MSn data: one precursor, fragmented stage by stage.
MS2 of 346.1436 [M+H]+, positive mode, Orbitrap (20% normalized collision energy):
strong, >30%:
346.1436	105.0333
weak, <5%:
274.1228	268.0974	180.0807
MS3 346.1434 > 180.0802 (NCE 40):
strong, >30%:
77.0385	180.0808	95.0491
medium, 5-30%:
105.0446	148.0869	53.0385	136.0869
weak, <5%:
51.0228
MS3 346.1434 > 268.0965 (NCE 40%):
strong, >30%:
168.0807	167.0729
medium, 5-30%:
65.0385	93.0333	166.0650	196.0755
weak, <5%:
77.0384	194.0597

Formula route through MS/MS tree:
C22H20NO3+ -(C9H10O3)-> C13H10N+
C22H20NO3+ -(C6H6)-> C16H14NO3+
Which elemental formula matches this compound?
C22H19NO3
Proposed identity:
ethyl 4-(benzoylanilino)benzoate
Give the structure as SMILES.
c1(N(C(=O)c2ccccc2)c2ccccc2)ccc(C(=O)OCC)cc1
